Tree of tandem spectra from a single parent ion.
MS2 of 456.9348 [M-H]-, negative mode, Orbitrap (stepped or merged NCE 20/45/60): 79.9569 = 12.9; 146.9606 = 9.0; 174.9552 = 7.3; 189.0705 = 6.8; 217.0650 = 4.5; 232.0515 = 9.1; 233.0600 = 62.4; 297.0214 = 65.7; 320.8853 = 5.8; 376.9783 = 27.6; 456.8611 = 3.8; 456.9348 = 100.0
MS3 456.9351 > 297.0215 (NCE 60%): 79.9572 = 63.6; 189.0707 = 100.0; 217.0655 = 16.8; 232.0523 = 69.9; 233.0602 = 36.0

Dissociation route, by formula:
C16H9O10S3- -(O6S2)-> C16H9O4S-
{"formula": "C16H10O10S3", "class": "Benzenoids > Pyrenes", "name": "8-Hydroxypyrene-1,3,6-trisulfonic acid", "smiles": "c12ccc3c(S(=O)(=O)O)cc(O)c4ccc(c(S(=O)(=O)O)cc1S(=O)(=O)O)c2c43"}
